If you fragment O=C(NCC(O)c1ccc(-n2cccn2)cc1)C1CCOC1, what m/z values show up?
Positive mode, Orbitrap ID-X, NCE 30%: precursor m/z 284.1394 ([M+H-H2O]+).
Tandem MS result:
	MZ 186.1025 INT 999 [C11H12N3+]
	MZ 118.0648 INT 41 [C8H8N+]
	MZ 99.0437 INT 124 [C5H7O2+]
	MZ 71.0487 INT 125 [C4H7O+]
	MZ 43.0540 INT 39 [C3H7+]
	MZ 41.0384 INT 23 [C3H5+]
